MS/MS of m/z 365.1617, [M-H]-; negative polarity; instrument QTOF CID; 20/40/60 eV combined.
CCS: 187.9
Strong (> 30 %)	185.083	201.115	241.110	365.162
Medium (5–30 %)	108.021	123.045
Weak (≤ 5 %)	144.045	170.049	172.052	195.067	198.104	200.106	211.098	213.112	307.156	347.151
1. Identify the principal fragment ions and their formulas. 241.110 C13H13N4O-; 211.098 C12H11N4-; 201.115 C11H13N4-; 185.083 C10H9N4-; 123.045 C7H7O2-
2. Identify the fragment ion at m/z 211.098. C12H11N4-
3. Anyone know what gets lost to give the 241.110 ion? C7H8O2
4. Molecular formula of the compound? C20H22N4O3
5. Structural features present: amide; methoxy; benzene ring
6. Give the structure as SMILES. COc1cccc(OCC(=O)Nc2ccccc2-c2nc(C(C)C)n[nH]2)c1
